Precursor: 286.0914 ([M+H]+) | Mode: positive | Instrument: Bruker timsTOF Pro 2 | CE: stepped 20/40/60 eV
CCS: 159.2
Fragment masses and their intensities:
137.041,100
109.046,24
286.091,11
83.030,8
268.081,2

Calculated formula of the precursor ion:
C13H17FNO3S+
Are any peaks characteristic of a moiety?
109.046 = fluorobenzyl
Which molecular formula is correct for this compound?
C13H16FNO3S
Calculate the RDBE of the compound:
6
Propose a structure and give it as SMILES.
Cc1ccc(C(=O)NCC2CCCS2(=O)=O)c(F)c1
